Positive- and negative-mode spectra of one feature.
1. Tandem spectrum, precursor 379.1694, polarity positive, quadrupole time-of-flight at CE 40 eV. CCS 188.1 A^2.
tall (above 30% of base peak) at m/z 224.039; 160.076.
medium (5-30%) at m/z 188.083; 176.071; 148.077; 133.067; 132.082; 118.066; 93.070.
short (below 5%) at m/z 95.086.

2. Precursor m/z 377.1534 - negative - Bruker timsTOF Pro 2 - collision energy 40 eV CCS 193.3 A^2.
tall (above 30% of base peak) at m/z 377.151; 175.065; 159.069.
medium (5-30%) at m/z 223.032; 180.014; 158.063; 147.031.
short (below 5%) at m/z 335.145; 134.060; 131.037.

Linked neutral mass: 378.1621 from 379.1694 as [M+H]+; 378.1607 from 377.1534 as [M-H]-
Formula: C19H26N2O4S
Fragments: from the [M+H]+ precursor, 224.039 C10H10NO3S+; 160.076 C10H10NO+; 148.077 C9H10NO+; 132.082 C9H10N+; 118.066 C8H8N+
Smiles: O=C1CCCc2cc(S(=O)(=O)N3CCCC3C3CCOCC3)ccc2N1
